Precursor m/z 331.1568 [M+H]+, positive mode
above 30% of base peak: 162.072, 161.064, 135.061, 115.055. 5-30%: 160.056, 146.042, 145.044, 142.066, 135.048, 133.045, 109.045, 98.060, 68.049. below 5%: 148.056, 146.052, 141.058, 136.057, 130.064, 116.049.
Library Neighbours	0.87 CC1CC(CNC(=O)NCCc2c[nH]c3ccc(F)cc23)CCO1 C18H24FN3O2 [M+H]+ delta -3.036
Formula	C17H19FN4O2
Fragments	162.072 C10H9FN+; 161.064 C10H8FN+; 135.048 C8H6FN+; 115.055 C9H7+; 98.060 C5H8NO+
Diagnostic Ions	109.045 = fluorobenzyl
Groups	urea, benzene ring, indole, aryl fluoride
Smiles	c12ccc(F)cc1[nH]cc2CCNC(=O)NCc1c(C)noc1C
Instrument	Bruker timsTOF Pro 2
Collision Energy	60 eV
Ccs	165.9
